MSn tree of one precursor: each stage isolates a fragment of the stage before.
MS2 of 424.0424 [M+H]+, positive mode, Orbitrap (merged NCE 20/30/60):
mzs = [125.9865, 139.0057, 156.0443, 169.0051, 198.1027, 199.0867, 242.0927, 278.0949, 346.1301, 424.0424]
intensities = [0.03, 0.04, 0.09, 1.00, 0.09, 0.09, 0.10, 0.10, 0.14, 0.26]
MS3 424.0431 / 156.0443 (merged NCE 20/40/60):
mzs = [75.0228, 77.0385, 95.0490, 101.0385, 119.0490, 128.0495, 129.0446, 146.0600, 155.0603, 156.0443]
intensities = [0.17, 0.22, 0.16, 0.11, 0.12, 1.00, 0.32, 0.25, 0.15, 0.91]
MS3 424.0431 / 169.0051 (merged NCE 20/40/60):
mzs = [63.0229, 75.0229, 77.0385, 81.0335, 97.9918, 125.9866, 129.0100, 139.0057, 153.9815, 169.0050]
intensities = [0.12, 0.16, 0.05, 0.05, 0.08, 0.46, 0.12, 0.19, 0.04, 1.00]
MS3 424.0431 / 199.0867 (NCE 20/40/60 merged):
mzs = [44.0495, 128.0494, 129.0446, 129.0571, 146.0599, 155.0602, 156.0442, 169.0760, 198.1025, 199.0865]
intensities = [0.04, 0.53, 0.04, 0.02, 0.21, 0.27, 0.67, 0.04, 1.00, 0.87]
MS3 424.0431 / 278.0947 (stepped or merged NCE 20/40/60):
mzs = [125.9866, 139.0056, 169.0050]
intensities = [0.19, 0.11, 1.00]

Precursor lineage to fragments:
C18H20BrClN3O2+, minus C10H14BrN3 gives C8H6ClO2+
C18H20BrClN3O2+, minus C3H3BrN2 gives C15H17ClNO2+
Which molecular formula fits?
C18H19BrClN3O2
SMILES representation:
COc1ccc(Cl)cc1C(=O)N1C2CCC1CC(n1cc(Br)cn1)C2
